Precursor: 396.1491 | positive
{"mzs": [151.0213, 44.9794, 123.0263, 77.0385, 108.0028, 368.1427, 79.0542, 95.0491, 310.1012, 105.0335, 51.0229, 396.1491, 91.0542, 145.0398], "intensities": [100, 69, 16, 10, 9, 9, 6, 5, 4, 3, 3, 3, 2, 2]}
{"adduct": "[M+H]+", "candidate_formulas": "C20H21N5O2S (+0.6 ppm), C13H27F2NO8S (-1.8 ppm), C16H27Cl2F4NO (+3.1 ppm), C13H25ClF3N3O5 (-4.2 ppm), C17H27F2NO3S2 (+4.5 ppm); 63 CHNOPSFCl formulas within 5 ppm", "formula": "C20H21N5O2S", "rdbe": "13", "smiles": "CSc1ccccc1C(=O)N1CCN(c2ccc3nnn(C)c(=O)c3c2)CC1", "name": "3-methyl-6-{4-[2-(methylsulfanyl)benzoyl]piperazin-1-yl}-3,4-dihydro-1,2,3-benzotriazin-4-one", "instrument": "Orbitrap ID-X, MSn scans merged into one pseudo-MS2", "collision_energy": "merged NCE 20/30/40/60"}
